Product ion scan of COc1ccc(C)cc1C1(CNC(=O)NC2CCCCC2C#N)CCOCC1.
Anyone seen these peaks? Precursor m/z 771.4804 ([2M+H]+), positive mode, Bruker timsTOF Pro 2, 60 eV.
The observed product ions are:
30-100% | 125.108 [C7H13N2+]
5-30% | 97.065 [C6H9O+] 114.091 [C6H12NO+] 123.081 [C8H11O+] 135.081 [C9H11O+] 149.060 168.114 [C8H14N3O+] 173.096 [C12H13O+] 175.112 [C12H15O+] 189.128 [C13H17O+] 201.128 [C14H17O+] 219.139 [C14H19O2+] 262.144 [C15H20NO3+] 264.171 [C14H22N3O2+]
0-5% | 96.081 [C6H10N+] 140.071 [C7H10NO2+] 186.105 [C11H12N3+] 234.161 [C13H20N3O+] 236.164 [C14H22NO2+] 386.244 [C22H32N3O3+]
